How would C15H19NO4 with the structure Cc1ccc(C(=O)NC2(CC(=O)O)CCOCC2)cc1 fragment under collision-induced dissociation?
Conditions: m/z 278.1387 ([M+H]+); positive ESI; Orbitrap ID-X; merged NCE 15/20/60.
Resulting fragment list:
strong (>30%): 91.0539 [C7H7+] 119.0490 [C8H7O+] 136.0756 [C8H10NO+]
medium (5-30%): 93.0696 [C7H9+] 100.0755 [C5H10NO+] 109.0645 [C7H9O+] 125.0595 [C7H9O2+] 142.0862 [C7H12NO2+] 260.1283 [C15H18NO3+] 278.1390 [C15H20NO4+]
weak (<5%): 44.0129 [CH2NO+] 65.0383 [C5H5+] 69.0696 [C5H9+] 71.0488 [C4H7O+] 79.0539 [C6H7+]
